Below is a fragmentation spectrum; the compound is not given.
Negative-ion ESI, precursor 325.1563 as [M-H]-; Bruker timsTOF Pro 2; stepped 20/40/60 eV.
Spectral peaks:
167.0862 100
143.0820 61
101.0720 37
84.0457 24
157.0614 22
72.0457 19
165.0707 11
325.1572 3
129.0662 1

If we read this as [M-H]-, the neutral should be 325.1563 + 1.0073 = 326.1636 Da.
Considering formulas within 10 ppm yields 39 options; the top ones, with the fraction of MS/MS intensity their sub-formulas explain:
C19H22N2O3 +1.6 ppm, 100%
C9H20F2N8O3 +2.9 ppm, 100%
C11H26N4O5S +3.6 ppm, 100%
C12H19FN8O2 +6.4 ppm, 100%
Candidate C19H22N2O3 preferred (+1.6 ppm, RDBE 10); candidates such as C9H20F2N8O3 achieve the same coverage only with more heteroatom kinds.
Reading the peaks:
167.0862 C13H11-, loss of C6H10N2O3
165.0707 C13H9-, loss of C6H12N2O3
157.0614 C6H9N2O3-, loss of C13H12
143.0820 C6H11N2O2-, loss of C13H10O
101.0720 C4H9N2O-, loss of C15H12O2
84.0457 C4H6NO-, loss of C15H15NO2
72.0457 C3H6NO-, loss of C16H15NO2
It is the C19H22N2O3 compound drawn as N(CCC(=O)NC)C(=O)COC(c1ccccc1)c1ccccc1.
